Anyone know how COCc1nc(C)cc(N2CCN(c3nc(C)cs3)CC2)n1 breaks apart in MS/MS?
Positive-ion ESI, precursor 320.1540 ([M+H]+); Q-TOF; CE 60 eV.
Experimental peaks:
strong (>30%): 80.049 107.061 [C6H7N2+] 148.087 [C8H10N3+] 174.104 [C10H12N3+]
medium (5-30%): 73.011 100.022 [C4H6NS+] 106.053 [C6H6N2+] 114.037 119.061 [C7H7N2+] 125.018 [C5H5N2S+] 127.033 [C5H7N2S+] 135.079 139.033 [C6H7N2S+] 141.048 [C6H9N2S+] 150.102 [C8H12N3+] 167.064 [C8H11N2S+]
